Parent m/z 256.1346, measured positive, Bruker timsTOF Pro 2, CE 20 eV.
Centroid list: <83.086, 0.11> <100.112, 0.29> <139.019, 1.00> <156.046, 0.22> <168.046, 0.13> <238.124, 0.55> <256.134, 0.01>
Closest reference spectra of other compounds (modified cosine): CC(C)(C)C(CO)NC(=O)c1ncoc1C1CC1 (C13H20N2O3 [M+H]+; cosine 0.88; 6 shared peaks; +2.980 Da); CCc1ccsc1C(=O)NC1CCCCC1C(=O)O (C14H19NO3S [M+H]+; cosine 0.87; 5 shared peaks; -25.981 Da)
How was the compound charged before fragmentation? [M+H]+
Which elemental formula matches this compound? C13H18FNO3
Fragmentation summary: 238.124 C13H17FNO2+, 168.046 C8H7FNO2+, 156.046 C7H7FNO2+, 139.019 C7H4FO2+, 100.112 C6H14N+
Losses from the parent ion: H2O (water) to 238.124
Which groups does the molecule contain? amide, phenol, alcohol, benzene ring, aryl fluoride
Annotated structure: CC(C)C(O)CCNC(=O)c1c(O)cccc1F
